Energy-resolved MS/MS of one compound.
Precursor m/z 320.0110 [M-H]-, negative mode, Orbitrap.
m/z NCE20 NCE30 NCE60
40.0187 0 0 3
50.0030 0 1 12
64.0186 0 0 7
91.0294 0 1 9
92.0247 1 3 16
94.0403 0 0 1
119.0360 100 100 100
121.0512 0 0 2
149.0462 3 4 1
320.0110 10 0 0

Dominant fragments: 119.0360 C5H3N4-. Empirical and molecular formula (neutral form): C13H9Cl2N5O. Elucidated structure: O=C(NCc1ccc(Cl)cc1Cl)c1ccc2nncn2n1.
